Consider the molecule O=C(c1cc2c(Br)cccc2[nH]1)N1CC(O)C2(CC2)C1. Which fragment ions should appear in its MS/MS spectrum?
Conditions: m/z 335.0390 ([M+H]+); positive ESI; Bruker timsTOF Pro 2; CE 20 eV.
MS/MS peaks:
m/z | 79.055 | 94.066 | 96.081 | 122.061 | 140.072 | 221.955 | 317.028 | 318.036 | 335.039
I(rel) | 9 | 9 | 80 | 25 | 3 | 100 | 76 | 3 | 22
annotation | C6H7+ | C6H8N+ | C6H10N+ | C7H8NO+ | C7H10NO2+ | C9H5BrNO+ | C15H14BrN2O+ | C15H15BrN2O+ | C15H16BrN2O2+
